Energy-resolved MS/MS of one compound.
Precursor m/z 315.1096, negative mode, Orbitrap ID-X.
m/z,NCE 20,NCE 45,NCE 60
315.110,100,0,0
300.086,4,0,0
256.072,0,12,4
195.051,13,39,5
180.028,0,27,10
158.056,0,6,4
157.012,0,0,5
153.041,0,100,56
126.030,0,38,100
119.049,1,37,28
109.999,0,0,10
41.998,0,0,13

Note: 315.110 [C15H15N4O4-] is the top peak at low CE, replaced by 126.030 [C4H4N3O2-] once the energy is high.
Q: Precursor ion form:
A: [M-H]-
Q: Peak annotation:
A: 256.072 C13H10N3O3-, 195.051 C7H7N4O3-, 180.028 C6H4N4O3-, 153.041 C5H5N4O2-, 126.030 C4H4N3O2-, 119.049 C8H7O-, 41.998 CNO-
Q: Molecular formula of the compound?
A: C15H16N4O4
Q: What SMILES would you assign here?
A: COc1nc(CNC(=O)c2ccc(C(C)=O)cc2)nc(OC)n1
